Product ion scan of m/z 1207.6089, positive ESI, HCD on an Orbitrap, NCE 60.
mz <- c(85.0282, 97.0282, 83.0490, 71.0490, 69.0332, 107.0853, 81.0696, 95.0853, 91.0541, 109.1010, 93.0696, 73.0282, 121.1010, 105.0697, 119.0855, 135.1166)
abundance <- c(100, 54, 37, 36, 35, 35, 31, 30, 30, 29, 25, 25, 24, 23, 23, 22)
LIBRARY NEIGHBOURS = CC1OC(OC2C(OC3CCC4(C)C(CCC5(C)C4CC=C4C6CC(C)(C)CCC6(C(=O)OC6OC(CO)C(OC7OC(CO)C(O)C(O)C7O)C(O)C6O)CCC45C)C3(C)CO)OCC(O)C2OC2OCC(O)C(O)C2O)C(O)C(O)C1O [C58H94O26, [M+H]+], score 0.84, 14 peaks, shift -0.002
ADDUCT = [M+H]+
FORMULA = C58H94O26
PRECURSOR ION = C58H95O26+
FRAGMENTS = 97.0282 C5H5O2+; 85.0282 C4H5O2+; 83.0490 C5H7O+
CLASS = Prenol lipids / Triterpenoids
SMILES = CC(C)=CC1CC(C)(O)C2C3CCC4C5(C)CCC(OC6OCC(O)C(OC7OC(COC8OC(CO)C(O)C(O)C8O)C(O)C(O)C7OC7OCC(O)C(O)C7O)C6OC6OC(C)C(O)C(O)C6O)C(C)(C)C5CCC4(C)C34COC2(C4)O1
NAME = Jujuboside A
MAIN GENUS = Ziziphus
